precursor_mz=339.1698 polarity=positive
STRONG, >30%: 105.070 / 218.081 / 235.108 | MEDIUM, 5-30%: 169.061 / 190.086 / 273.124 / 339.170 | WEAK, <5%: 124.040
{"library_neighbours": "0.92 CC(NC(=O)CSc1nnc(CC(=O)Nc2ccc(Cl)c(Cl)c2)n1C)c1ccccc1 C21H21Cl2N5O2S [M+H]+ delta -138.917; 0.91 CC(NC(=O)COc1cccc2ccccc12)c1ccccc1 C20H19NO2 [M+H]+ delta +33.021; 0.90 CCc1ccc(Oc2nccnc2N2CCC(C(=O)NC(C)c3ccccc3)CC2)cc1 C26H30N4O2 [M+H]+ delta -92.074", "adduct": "[M+H]+", "candidate_formulas": "C10H20F2N8O3 (-0.4 ppm), C20H22N2O3 (-1.5 ppm), C13H22N8OS (-3.6 ppm), C10H23ClF4N6 (+4.8 ppm); 24 CHNOPSFCl formulas within 5 ppm", "formula": "C20H22N2O3", "smiles": "CC(NC(=O)C(C)N1C(=O)C2C3C=CC(C3)C2C1=O)c1ccccc1", "instrument": "Orbitrap ID-X", "collision_energy": "NCE 15%"}
